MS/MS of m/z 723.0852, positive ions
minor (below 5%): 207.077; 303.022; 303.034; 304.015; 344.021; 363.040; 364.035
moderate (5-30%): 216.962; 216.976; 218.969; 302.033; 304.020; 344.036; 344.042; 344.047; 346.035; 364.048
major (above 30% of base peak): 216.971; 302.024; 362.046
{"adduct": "[2M+H]+", "formula": "C14H16ClNO6S", "fragments": "362.046 C14H17ClNO6S+; 344.036 C14H15ClNO5S+; 302.024 C12H13ClNO4S+", "smiles": "CS(=O)(=O)c1ccc(Cl)c(C(=O)N2CCOC(CC(=O)O)C2)c1", "instrument": "Bruker timsTOF Pro 2", "collision_energy": "20/40/60 eV combined", "ccs": "240.1"}
